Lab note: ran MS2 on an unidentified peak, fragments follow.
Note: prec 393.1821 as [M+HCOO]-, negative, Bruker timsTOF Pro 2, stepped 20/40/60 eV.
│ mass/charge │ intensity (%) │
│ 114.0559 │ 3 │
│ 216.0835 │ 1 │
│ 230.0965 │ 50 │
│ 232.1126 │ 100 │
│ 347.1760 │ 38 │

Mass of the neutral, [M+HCOO]- basis: 393.1821 - 44.9982 = 348.1839 Da
41 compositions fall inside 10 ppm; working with C22H24N2O2 (+0.3 ppm; RDBE 12).
How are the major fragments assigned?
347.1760 C22H23N2O2-, loss of formic acid from the adduct (CH2O2)
232.1126 C17H14N-, loss of C6H11NO4
230.0965 C17H12N-, loss of C6H13NO4
114.0559 C5H8NO2-, loss of C18H17NO2
Spectrum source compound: Cc1nc2ccccc2c(-c2ccccc2)c1CC(=O)NC(C)CCO, C22H24N2O2.
